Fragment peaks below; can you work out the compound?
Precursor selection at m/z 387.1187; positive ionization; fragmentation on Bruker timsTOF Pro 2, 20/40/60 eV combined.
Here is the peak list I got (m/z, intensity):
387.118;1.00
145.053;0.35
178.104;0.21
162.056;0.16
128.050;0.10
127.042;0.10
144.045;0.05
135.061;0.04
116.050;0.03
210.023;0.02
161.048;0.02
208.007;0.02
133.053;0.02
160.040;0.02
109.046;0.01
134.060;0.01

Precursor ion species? [M+H]+. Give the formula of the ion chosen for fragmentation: C20H20FN2O3S+. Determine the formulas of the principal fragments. 178.104 C11H13FN+; 135.061 C9H8F+. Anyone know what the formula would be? C20H19FN2O3S. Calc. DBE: 12. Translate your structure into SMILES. O=c1ccc2cc(S(=O)(=O)N3CCCC3Cc3ccc(F)cc3)ccc2[nH]1.
